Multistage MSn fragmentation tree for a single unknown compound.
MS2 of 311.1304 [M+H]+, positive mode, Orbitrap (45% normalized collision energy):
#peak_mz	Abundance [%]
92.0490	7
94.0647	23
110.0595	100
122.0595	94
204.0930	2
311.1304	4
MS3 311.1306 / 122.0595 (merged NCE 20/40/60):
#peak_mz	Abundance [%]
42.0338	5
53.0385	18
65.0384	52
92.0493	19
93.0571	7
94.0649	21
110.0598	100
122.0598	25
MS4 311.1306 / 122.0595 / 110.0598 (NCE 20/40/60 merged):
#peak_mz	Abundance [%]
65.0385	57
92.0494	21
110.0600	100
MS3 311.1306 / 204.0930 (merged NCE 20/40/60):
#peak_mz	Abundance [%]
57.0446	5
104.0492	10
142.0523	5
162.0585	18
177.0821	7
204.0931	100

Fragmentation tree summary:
C17H16FN4O+, minus C10H8FN3 gives C7H8NO+, minus C gives C6H8NO+
C17H16FN4O+, minus C6H5NO gives C11H11FN3+
What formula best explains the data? C17H15FN4O
Annotated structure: COc1ncccc1CNc1ncnc(-c2ccccc2)c1F
